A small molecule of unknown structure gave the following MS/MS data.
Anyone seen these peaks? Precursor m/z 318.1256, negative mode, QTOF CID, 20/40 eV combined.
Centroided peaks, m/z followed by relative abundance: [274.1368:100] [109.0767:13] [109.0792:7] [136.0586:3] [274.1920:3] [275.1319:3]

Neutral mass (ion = [M-H]-): 318.1256 + 1.0073 = 319.1329 Da.
Taking C16H18FN3O3 from the 42 candidates at 10 ppm (-1.1 ppm error, RDBE 9).
Observed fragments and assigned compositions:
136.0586 C8H7FN-, loss of C8H10N2O3
109.0767 C6H9N2-, loss of C10H8FNO3
Product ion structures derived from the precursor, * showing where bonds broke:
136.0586 *NC(*)c1ccc(F)c(C)c1
109.0767 *c1c(C)nn(C)c1C
Spectrum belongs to 2-(4-fluoro-3-methylphenyl)-2-[(1,3,5-trimethyl-1H-pyrazol-4-yl)formamido]acetic acid (C16H18FN3O3); structure given as c1c(C(NC(=O)c2c(C)nn(C)c2C)C(=O)O)ccc(F)c1C.
